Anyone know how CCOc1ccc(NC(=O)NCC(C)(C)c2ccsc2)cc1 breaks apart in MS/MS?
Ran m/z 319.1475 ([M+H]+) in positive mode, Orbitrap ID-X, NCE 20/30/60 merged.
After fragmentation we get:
big peaks (30-100%): 156.0840 139.0574 97.0102. mid-size peaks (5-30%): 319.1477 181.0972 138.0912 111.0259 55.0539.
